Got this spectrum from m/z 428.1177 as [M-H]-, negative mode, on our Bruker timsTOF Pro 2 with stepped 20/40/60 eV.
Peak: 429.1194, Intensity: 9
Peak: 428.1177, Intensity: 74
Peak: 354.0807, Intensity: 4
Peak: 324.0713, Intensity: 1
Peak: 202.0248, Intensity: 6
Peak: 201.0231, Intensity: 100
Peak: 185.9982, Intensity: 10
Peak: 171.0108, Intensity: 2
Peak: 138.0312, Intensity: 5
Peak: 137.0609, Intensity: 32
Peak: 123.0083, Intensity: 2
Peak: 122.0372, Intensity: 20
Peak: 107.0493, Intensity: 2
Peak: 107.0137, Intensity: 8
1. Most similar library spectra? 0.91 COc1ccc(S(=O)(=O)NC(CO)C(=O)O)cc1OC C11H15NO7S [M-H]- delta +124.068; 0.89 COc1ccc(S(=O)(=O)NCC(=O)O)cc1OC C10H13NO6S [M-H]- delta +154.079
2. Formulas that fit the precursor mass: C12H19ClF3N9O3 (-0.4 ppm), C22H23NO6S (+0.9 ppm), C23H21F2NO3S (+9.2 ppm); 208 CHNOPSFCl formulas within 10 ppm
3. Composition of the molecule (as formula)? C22H23NO6S
4. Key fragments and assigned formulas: 201.0231 C8H9O4S-; 137.0609 C8H9O2-; 122.0372 C7H6O2-
5. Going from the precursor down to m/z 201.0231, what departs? C14H13NO2
6. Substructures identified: ester; methoxy; sulfonamide; benzene ring
7. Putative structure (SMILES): CCOC(=O)C(NS(=O)(=O)c1ccc(OC)c(OC)c1)c1cccc2ccccc12
